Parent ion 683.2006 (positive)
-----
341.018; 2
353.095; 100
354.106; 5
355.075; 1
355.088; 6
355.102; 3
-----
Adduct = [2M+Na]+
Formula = C14H19FN2O4S
Instrument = Bruker timsTOF Pro 2
Collision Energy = 40 eV
Ccs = 238.6
